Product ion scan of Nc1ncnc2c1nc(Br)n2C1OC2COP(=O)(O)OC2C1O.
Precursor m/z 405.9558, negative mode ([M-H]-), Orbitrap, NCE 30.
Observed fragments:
405.9541 179 "C10H10BrN5O6P-"
211.9573 999 "C5H3BrN5-"
192.9904 259 "C5H6O6P-"
174.9799 23 "C5H4O5P-"
96.9695 53 "H2O4P-"
78.9589 383 "O3P-"
78.9189 27 "Br-"
